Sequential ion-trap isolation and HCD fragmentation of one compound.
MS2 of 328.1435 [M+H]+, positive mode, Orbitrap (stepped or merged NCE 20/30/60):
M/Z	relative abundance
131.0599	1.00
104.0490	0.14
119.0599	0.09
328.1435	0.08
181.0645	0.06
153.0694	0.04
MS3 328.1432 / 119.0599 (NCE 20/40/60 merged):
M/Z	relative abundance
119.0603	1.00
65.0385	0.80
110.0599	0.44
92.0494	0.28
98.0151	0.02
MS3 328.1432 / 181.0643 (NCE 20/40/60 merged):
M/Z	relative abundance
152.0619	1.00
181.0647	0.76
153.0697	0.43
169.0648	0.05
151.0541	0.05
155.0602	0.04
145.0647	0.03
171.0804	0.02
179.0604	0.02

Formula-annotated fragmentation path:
C21H18N3O+, minus C14H11NO gives C7H7N2+
C21H18N3O+, minus C8H9N3 gives C13H9O+
FORMULA	C21H17N3O
SMILES	O=C(NCc1cnn2ccccc12)c1ccc(-c2ccccc2)cc1
